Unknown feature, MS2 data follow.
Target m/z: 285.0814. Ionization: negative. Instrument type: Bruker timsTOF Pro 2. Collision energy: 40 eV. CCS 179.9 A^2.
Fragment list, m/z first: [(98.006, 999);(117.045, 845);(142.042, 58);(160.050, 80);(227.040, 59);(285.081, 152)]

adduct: [M-H]-
formula: C14H14N4OS
groups: amide, benzene ring, pyrazole, thiazole
smiles: Cc1cnc(C(C)NC(=O)c2cccc3cn[nH]c23)s1
name: N-[1-(5-methyl-1,3-thiazol-2-yl)ethyl]-1H-indazole-7-carboxamide
